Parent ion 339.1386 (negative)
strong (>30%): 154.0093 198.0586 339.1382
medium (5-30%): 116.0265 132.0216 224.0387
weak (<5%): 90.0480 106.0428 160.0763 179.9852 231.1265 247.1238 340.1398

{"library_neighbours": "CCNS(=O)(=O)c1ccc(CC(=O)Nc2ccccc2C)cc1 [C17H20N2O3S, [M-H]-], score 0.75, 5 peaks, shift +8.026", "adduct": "[M-H]-", "neutral_mass": "340.1457", "candidate_formulas": "C16H24N2O4S (+0.6 ppm), C11H25ClN6O2S (+3.1 ppm), C13H22F6O3 (-4.2 ppm), C17H25O5P (+5.6 ppm); 57 CHNOPSFCl formulas within 10 ppm", "formula": "C16H24N2O4S", "smiles": "COCC1CCC1NC(=O)Cc1ccc(S(=O)(=O)N(C)C)cc1", "instrument": "Bruker timsTOF Pro 2", "collision_energy": "20/40/60 eV combined", "ccs": "188.7"}
